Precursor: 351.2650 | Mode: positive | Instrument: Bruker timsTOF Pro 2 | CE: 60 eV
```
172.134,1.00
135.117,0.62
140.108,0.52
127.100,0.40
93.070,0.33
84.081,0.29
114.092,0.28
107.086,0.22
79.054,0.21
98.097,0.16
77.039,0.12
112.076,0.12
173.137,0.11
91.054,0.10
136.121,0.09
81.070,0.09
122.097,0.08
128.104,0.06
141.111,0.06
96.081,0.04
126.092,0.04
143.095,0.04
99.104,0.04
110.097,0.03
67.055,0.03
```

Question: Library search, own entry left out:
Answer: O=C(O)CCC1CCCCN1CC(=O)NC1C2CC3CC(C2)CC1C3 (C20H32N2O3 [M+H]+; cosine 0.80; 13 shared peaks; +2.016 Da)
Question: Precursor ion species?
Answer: [M+H]+
Question: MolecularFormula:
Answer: C20H34N2O3
Question: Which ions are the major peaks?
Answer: 172.134 C9H18NO2+; 140.108 C8H14NO+; 135.117 C10H15+; 127.100 C7H13NO+; 114.092 C6H12NO+; 107.086 C8H11+; 93.070 C7H9+; 84.081 C5H10N+
Question: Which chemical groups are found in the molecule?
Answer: amide; methoxy; tertiary amine; morpholine
Question: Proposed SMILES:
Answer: COCC1CN(C(C)C(=O)NC23CC4CC(CC(C4)C2)C3)CC(C)O1
Question: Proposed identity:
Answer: N-(adamantan-1-yl)-2-[2-(methoxymethyl)-6-methylmorpholin-4-yl]propanamide
